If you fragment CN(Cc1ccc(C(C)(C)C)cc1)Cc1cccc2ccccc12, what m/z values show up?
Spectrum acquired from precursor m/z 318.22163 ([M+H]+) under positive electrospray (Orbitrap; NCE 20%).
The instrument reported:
m/z 141.06989 | y 1.000 | id C11H9+
m/z 147.11688 | y 0.342 | id C11H15+
m/z 170.09665 | y 0.022 | id C12H12N+
m/z 176.14364 | y 0.055 | id C12H18N+
m/z 318.22193 | y 0.169 | id C23H28N+
